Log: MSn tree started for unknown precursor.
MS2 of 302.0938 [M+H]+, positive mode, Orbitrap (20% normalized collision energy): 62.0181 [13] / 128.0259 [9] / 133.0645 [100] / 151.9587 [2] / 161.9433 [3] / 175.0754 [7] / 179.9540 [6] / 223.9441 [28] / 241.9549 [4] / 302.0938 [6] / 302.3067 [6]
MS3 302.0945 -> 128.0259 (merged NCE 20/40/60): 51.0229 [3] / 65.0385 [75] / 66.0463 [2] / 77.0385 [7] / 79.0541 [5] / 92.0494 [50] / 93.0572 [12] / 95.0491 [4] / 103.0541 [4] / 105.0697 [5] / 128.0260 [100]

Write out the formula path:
C17H17ClNO2+ -(C11H10O2)-> C6H7ClN+
- Neutral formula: C17H16ClNO2
- Translate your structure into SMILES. c1(Cl)ccccc1NC(=O)CCc1ccc2c(c1)CCO2
